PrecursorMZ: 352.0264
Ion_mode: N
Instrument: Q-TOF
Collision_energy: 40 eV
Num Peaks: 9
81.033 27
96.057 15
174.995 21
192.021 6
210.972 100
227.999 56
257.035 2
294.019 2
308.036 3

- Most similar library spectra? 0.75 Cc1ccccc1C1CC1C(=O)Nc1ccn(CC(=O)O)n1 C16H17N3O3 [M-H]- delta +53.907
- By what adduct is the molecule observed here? [M-H]-
- Neutral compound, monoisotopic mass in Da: 353.0334
- Formula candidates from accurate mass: C15H13Cl2N3O3 (+0.8 ppm), C11H11ClF3N5OS (+3.4 ppm), C16H5F2N5O3 (-6.7 ppm); 129 CHNOPSFCl formulas within 10 ppm
- Formula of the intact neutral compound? C15H13Cl2N3O3
- Major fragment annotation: 227.999 C10H8Cl2NO-; 210.972 C10H5Cl2O-; 174.995 C10H4ClO-
- Contained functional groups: carboxylic acid; amide; benzene ring; pyrazole; aryl chloride
- Enter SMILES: O=C(O)Cn1ccc(NC(=O)C2CC2c2ccc(Cl)cc2Cl)n1
